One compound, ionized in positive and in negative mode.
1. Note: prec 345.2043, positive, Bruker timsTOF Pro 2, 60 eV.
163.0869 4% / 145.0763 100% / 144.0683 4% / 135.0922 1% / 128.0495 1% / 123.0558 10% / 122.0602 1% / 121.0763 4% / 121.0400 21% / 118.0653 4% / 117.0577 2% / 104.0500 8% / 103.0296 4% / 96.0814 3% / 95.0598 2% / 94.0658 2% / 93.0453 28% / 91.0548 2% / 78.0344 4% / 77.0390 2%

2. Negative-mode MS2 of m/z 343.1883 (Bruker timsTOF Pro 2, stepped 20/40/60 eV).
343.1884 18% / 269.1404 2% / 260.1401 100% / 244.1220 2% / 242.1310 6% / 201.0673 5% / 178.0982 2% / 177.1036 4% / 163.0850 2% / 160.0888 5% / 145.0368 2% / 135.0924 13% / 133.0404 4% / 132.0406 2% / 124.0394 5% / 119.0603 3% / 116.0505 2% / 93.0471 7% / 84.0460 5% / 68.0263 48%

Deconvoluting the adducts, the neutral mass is 344.1970 from 345.2043 as [M+H]+; 344.1956 from 343.1883 as [M-H]-.
Question: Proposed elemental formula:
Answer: C17H24N6O2
Question: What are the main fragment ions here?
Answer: from the [M+H]+ precursor, 145.0763 C9H9N2+; 123.0558 C6H7N2O+; 121.0400 C6H5N2O+; 104.0500 C7H6N+; 93.0453 C5H5N2+
Question: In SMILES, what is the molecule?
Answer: CC(C)Nc1ncccc1C(=O)N1CCCC(O)(Cn2ccnn2)C1
